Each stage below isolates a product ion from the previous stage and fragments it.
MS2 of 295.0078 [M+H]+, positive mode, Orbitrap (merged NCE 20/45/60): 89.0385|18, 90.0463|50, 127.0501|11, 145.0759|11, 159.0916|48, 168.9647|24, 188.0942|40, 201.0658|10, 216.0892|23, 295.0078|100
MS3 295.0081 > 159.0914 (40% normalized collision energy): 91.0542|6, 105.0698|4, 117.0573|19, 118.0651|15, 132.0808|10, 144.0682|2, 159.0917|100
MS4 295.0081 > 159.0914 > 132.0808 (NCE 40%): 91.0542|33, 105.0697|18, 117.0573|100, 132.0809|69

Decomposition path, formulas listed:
C12H12BrN2O2+ -(C2HBrO2)-> C10H11N2+ -(CHN)-> C9H10N+
What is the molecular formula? C12H11BrN2O2
Write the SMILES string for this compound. Cc1cc(Oc2nccn(C)c2=O)ccc1Br
